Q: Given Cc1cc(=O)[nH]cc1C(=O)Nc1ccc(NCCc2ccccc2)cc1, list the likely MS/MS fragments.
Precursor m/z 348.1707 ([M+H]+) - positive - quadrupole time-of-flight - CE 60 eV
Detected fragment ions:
77.039[47%] [C6H5+], 79.055[38%] [C6H7+], 80.050[5%] [C5H6N+], 103.055[40%] [C8H7+]
105.070[100%] [C8H9+], 107.061[3%] [C6H7N2+], 108.045[6%] [C6H6NO+], 108.069[30%] [C6H8N2+]
121.077[5%] [C7H9N2+], 136.040[33%] [C7H6NO2+]
Ion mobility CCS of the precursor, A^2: 197.9
